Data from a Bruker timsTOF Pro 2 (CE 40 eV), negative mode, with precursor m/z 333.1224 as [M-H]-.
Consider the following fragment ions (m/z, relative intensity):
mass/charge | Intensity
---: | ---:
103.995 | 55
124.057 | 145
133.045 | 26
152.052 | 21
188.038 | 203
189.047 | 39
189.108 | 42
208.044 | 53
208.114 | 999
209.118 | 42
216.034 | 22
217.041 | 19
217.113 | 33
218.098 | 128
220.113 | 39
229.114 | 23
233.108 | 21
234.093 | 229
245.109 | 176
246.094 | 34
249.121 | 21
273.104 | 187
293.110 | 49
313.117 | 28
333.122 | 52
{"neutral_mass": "334.1304", "precursor_ion": "C15H17F4N2O2-", "fragments": "273.104 C15H14FN2O2-, 245.109 C14H14FN2O-, 234.093 C13H13FNO2-", "formula": "C15H18F4N2O2", "rdbe": "6", "groups": "amide; benzene ring; trifluoromethyl; aryl fluoride", "smiles": "Cc1c(F)cc(C(=O)NCC(F)(F)F)cc1NC(=O)C(C)(C)C", "name": "3-(2,2-dimethylpropanamido)-5-fluoro-4-methyl-N-(2,2,2-trifluoroethyl)benzamide"}
